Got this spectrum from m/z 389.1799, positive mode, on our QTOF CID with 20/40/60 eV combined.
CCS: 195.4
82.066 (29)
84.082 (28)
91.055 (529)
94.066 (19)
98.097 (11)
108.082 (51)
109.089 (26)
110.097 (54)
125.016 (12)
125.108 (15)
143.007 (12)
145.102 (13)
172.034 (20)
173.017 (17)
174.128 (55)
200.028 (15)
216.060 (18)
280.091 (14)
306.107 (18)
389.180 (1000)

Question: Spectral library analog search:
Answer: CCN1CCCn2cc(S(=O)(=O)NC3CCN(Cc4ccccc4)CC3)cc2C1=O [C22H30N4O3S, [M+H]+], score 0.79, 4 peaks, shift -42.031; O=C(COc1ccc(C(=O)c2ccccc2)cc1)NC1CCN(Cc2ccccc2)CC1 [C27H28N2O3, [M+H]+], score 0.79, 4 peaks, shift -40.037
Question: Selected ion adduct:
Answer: [M+H]+
Question: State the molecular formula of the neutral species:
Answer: C22H26ClFN2O
Question: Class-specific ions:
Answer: 84.082 = tetrahydropyridinium (piperidine type)
Question: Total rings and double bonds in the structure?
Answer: 10
Question: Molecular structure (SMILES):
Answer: OCC(NC1CCN(Cc2ccccc2)C2(CC2)C1)c1cccc(Cl)c1F
